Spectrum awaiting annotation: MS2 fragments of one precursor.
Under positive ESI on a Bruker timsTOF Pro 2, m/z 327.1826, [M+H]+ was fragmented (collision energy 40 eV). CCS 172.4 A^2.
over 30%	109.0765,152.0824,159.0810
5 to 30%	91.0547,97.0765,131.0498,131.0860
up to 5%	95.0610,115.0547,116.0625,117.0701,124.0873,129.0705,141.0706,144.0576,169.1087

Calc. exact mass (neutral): 326.1743
List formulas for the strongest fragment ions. 159.0810 C11H11O+, 152.0824 C7H10N3O+, 131.0860 C10H11+, 131.0498 C9H7O+, 109.0765 C6H9N2+
The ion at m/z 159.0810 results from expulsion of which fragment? C7H12N4O
Formula: C18H22N4O2
Degree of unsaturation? 10
Please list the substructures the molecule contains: urea, benzene ring, furan, pyrazole
Predicted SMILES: Cc1cc(CNC(=O)NC(C)c2oc3ccccc3c2C)n(C)n1
